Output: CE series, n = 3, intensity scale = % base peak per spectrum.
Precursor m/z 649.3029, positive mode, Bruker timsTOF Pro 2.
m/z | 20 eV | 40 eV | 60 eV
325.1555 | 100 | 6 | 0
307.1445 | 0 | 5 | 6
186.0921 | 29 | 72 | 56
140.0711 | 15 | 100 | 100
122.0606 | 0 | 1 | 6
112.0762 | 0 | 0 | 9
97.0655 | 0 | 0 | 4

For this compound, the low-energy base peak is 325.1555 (C19H21N2O3+) and the high-energy base peak is 140.0711 (C7H10NO2+).
- What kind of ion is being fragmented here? [2M+H]+
- Fragmentation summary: 325.1555 C19H21N2O3+; 186.0921 C12H12NO+; 140.0711 C7H10NO2+
- What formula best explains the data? C19H20N2O3
- Best-matching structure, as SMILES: C1(=O)CCC(CCC(=O)Nc2cccc(Oc3ccccc3)c2)N1
